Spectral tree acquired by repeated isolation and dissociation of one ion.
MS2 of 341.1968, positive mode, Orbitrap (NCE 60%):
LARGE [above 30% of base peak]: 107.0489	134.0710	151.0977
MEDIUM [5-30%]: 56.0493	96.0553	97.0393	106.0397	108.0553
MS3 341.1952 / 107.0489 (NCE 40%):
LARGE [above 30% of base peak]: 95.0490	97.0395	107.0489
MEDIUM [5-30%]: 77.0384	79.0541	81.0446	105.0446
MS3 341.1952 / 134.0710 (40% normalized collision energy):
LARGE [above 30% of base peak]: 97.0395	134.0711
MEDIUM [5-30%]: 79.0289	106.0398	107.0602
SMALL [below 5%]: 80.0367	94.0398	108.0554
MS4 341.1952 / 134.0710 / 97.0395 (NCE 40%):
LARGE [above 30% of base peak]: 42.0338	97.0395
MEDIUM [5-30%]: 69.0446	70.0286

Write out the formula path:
C19H25N4O2+, minus C12H18N4O gives C7H7O+
C19H25N4O2+, minus C12H17NO2 gives C7H8N3+
- How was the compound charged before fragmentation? [M+H]+
- Suggest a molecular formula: C19H24N4O2
- Propose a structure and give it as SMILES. CCCOc1ccc(CCC(=O)N2CC(Nc3ncccn3)C2)cc1
